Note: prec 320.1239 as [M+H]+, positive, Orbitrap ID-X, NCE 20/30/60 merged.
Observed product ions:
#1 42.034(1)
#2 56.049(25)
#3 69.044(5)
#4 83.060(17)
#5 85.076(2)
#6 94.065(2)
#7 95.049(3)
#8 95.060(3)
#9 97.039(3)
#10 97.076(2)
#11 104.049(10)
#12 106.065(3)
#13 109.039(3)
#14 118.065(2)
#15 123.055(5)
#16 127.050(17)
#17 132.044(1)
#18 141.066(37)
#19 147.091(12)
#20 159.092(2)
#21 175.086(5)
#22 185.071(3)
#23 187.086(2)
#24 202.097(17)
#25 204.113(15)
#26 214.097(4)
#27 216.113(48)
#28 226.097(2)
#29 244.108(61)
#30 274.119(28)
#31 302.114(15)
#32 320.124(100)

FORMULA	C15H17N3O5
SMILES	Cc1c(NC(=O)COCC(=O)O)c(=O)n(-c2ccccc2)n1C
